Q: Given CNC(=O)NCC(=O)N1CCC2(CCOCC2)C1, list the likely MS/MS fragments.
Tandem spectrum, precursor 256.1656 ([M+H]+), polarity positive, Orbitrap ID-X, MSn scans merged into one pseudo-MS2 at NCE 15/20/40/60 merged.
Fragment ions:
256.1664   4 [C12H22N3O3+] | 225.1235   13 [C11H17N2O3+] | 199.1441   100 [C10H19N2O2+] | 142.1225   60 [C8H16NO+] | 101.0344   2 [C3H5N2O2+] | 95.0854   3 [C7H11+] | 79.0541   4 [C6H7+]
